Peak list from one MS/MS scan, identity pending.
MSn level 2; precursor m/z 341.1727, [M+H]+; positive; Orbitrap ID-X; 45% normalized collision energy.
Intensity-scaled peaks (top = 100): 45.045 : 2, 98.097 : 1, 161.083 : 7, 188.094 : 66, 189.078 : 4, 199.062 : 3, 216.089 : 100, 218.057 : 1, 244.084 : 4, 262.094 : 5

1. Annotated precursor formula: C17H21N6O2+
2. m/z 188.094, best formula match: C9H10N5+
3. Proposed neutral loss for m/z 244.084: C6H11N
4. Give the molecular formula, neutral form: C17H20N6O2
5. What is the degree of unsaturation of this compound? 11
6. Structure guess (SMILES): C1CCCCC12NC(=O)c1c(C)cc(Nc3cc(N)ncn3)c(=O)n12
7. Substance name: Tomivosertib
